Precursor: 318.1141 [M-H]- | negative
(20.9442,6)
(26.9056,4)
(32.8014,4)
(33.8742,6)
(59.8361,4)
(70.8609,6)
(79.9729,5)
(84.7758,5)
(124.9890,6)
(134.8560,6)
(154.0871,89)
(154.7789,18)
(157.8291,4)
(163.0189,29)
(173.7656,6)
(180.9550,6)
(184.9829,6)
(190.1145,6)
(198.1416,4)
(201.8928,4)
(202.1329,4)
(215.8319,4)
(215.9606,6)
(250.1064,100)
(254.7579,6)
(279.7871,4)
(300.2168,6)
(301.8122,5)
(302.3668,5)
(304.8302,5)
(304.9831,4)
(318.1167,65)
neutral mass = 319.1220
candidate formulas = C17H18FNO4 (-1.9 ppm), C9H19F2N3O7 (+7.1 ppm), C17H21NO3S (-8.9 ppm); 48 CHNOPSFCl formulas within 10 ppm
formula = C17H18FNO4
groups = amide; alcohol; benzene ring; aryl fluoride
name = 7-fluoro-N-[(1-hydroxy-2-methylcyclopentyl)methyl]-4-oxo-4H-chromene-2-carboxamide
smiles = CC1CCCC1(O)CNC(=O)c1cc(=O)c2ccc(F)cc2o1
instrument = Bruker timsTOF Pro 2
collision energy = 20 eV
ccs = 182.9
